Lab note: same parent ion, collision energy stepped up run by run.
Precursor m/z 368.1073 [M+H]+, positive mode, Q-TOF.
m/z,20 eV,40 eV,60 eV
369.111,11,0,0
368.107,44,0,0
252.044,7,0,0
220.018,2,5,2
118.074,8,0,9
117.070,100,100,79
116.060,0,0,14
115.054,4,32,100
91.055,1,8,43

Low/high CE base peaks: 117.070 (C9H9+) / 115.054 (C9H7+).
Main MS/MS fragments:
117.070 C9H9+, 115.054 C9H7+, 91.055 C7H7+
Neutral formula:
C19H17N3O3S
Annotation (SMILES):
S(CC=Cc1ccccc1)c1nc2nc(C)cc(C(=O)OC)c2c(=O)[nH]1
